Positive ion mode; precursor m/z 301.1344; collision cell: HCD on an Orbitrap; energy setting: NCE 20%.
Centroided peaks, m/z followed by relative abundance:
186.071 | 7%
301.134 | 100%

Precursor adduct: [M+H]+. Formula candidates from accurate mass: C17H17FN2O2 (-0.9 ppm), C8H19F2N6O2P (-1.3 ppm), C13H26Cl2O3 (+4.1 ppm); 20 CHNOPSFCl formulas within 5 ppm. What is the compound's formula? C17H17FN2O2. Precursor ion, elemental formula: C17H18FN2O2+. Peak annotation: 186.071 C12H9FN+. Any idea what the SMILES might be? O=C(NCc1cccnc1-c1ccc(F)cc1)C1CCCO1. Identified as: N-{[2-(4-FLUOROPHENYL)PYRIDIN-3-YL]METHYL}OXOLANE-2-CARBOXAMIDE.
